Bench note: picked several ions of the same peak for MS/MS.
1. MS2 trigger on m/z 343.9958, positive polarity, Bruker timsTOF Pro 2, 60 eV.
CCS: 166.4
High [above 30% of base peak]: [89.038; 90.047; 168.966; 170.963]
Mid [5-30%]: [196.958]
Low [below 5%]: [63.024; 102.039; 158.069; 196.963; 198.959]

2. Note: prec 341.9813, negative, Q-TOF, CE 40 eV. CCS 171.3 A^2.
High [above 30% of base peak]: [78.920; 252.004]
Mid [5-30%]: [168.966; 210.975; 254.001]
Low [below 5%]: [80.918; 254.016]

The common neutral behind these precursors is 342.9885 from 343.9958 as [M+H]+; 342.9886 from 341.9813 as [M-H]-.
FORMULA: C13H14BrNO3S
FRAGMENTS: from the [M-H]- precursor, 252.004 C11H11BrNO-; 168.966 C7H6Br-; 78.920 Br-
SMILES: Cc1c(Br)cccc1C(=O)NC1(C(=O)O)CCSC1
NAME: 3-(3-bromo-2-methylbenzamido)thiolane-3-carboxylic acid
